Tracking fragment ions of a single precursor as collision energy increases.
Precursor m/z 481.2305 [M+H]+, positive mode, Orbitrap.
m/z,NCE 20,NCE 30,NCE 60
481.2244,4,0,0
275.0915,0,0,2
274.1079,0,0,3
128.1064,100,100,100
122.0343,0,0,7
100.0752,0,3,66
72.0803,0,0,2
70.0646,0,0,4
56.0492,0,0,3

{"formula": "C23H28N8O4", "class": "Organoheterocyclic compounds > Diazanaphthalenes > Benzodiazines", "name": "Copanlisib", "smiles": "COc1c(OCCCN2CCOCC2)ccc2c3n(c(=NC(=O)c4cnc(N)nc4)nc12)CCN3"}
